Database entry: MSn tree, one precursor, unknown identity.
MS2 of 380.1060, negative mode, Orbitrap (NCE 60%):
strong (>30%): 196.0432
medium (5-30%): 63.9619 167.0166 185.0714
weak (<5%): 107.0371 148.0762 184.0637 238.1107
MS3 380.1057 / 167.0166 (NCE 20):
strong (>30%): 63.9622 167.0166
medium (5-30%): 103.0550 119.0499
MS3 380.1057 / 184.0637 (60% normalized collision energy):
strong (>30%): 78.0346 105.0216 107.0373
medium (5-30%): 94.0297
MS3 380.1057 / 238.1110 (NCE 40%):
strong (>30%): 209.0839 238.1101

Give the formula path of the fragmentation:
C20H18N3O3S-, minus C12H11N3O gives C8H7O2S-
C20H18N3O3S-, minus C9H10NO2S gives C11H8N2O-
1. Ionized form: [M-H]-
2. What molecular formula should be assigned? C20H19N3O3S
3. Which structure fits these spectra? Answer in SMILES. O=S(=O)(Nc1ccc(Oc2cccnc2)cc1)c1ccc2c(c1)CNCC2
